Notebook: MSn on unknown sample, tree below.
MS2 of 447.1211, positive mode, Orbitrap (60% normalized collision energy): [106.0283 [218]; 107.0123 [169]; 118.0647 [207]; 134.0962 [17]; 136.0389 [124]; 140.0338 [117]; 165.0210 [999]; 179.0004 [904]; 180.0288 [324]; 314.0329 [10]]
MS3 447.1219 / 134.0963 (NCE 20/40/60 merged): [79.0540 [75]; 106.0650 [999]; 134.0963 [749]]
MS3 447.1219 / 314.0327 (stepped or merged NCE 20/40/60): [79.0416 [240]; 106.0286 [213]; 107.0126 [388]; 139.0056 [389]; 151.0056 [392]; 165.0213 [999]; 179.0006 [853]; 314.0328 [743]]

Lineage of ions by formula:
C24H20ClN4O3+, minus C15H8ClN3O3 gives C9H12N+
C24H20ClN4O3+, minus C9H11N gives C15H9ClN3O3+
Q: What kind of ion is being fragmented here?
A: [M+H]+
Q: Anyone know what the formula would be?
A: C24H19ClN4O3
Q: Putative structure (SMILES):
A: O=C(Cn1cccc(-c2nc(-c3ccc(Cl)cc3)no2)c1=O)N1CCCc2ccccc21
